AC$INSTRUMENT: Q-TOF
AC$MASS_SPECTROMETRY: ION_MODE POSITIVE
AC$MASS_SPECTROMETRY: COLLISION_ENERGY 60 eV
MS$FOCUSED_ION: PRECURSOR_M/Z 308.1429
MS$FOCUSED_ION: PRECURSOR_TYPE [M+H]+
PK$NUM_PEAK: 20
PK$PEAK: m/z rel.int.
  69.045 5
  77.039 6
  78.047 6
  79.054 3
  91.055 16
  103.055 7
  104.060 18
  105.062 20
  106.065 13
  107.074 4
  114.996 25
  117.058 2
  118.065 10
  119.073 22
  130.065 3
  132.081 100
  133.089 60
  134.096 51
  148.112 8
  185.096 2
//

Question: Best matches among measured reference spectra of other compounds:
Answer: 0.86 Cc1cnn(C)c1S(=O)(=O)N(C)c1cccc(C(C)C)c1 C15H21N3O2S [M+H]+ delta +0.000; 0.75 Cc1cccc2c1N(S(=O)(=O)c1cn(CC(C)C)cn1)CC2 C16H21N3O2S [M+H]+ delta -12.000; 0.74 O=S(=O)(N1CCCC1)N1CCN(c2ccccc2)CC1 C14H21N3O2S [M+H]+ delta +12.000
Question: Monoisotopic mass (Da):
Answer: 307.1354
Question: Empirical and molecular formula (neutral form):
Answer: C15H21N3O2S
Question: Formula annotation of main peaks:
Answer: 134.096 C9H12N+, 133.089 C9H11N+, 132.081 C9H10N+, 114.996 C3H3N2OS+, 91.055 C7H7+
Question: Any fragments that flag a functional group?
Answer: 91.055 = benzyl/tropylium; 77.039 = phenyl
Question: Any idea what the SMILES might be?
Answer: CCn1nccc1S(=O)(=O)N(C)c1ccc(C(C)C)cc1
Question: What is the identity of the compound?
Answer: 1-ethyl-N-methyl-N-[4-(propan-2-yl)phenyl]-1H-pyrazole-5-sulfonamide
